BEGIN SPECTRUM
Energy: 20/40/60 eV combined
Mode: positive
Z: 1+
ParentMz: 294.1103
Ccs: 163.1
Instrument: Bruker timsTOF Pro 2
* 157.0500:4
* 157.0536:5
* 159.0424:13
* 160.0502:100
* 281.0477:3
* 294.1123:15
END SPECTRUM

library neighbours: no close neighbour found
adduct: [M+Na]+
formula: C16H17NO3
smiles: COc1cc(C)ccc1OCc1ccc(C(N)=O)cc1
